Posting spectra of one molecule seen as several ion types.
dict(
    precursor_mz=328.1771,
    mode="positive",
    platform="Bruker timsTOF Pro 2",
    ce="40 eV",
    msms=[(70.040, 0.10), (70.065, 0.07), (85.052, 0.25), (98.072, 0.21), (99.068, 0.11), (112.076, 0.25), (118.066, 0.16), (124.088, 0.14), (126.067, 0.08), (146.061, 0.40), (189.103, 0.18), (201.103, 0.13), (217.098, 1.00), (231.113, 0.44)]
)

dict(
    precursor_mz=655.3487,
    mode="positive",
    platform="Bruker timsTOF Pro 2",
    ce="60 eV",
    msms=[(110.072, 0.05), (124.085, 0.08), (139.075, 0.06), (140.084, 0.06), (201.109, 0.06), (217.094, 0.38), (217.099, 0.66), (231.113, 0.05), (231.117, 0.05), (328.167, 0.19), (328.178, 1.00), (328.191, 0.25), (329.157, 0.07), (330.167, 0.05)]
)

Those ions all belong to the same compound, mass 327.1698 from 328.1771 as [M+H]+; 327.1707 from 655.3487 as [2M+H]+.
FORMULA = C17H21N5O2
FRAGMENTS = from the [M+H]+ precursor, 231.113 C13H15N2O2+; 217.098 C12H13N2O2+; 146.061 C9H8NO+; 112.076 C6H10NO+; 98.072 C4H8N3+
SMILES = C(CN1CCOC(c2nncn2CC)C1)Oc1cccc(C#N)c1
